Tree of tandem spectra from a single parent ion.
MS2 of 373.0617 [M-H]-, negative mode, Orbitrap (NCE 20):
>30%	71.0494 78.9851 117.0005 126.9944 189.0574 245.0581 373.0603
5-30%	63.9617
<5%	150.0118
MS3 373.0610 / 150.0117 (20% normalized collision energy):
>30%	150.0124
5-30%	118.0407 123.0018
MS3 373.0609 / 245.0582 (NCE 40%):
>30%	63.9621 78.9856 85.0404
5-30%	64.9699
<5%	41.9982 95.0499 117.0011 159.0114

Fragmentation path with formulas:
C15H18ClN2O5S-, minus C7H13NO5S gives C8H5ClN-
What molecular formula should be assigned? C15H19ClN2O5S. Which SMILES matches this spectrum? CC(Oc1ccc(Cl)cc1)C(=O)NNC(=O)CC1CCS(=O)(=O)C1.
